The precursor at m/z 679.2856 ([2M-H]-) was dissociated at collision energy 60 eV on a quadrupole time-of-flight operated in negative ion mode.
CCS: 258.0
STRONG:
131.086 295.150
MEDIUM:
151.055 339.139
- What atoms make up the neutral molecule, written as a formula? C16H24N2O4S
- What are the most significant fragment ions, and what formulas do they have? 151.055 C4H11N2O2S-; 131.086 C10H11-
- Which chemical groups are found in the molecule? carboxylic acid, sulfonamide, benzene ring, pyrrolidine
- Proposed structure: Cc1ccc(C2CN(S(=O)(=O)N(C)C(C)C)CC2C(=O)O)cc1
